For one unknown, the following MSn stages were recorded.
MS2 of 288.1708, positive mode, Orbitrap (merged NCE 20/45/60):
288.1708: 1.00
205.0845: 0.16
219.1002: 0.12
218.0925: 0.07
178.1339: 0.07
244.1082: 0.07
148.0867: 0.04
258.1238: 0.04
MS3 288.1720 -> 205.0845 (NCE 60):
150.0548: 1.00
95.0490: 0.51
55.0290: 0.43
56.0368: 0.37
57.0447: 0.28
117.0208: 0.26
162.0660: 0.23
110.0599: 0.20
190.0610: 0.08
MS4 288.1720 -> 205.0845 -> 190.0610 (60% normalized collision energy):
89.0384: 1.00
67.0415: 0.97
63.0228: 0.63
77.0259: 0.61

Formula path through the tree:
C16H22N3O2+ -(C6H11)-> C10H11N3O2+ -(CH3)-> C9H8N3O2+
1. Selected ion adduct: [M+H]+
2. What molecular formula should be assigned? C16H21N3O2
3. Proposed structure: COc1ccc(-c2nnc3n2CCCCCC3)c(OC)c1
